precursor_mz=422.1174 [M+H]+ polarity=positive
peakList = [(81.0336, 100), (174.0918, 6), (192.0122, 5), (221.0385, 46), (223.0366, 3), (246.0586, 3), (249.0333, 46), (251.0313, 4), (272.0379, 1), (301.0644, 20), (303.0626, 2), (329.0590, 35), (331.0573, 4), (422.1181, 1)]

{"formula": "C22H19N3O4S", "fragments": "329.0590 C16H13N2O4S+, 301.0644 C15H13N2O3S+, 192.0122 C9H6NO2S+, 81.0336 C5H5O+", "smiles": "Cc1oc(-c2cccs2)nc1C(=O)N(CC(=O)Nc1ccccc1)Cc1ccco1", "instrument": "Bruker timsTOF Pro 2", "collision_energy": "20 eV", "ccs": "198.0"}
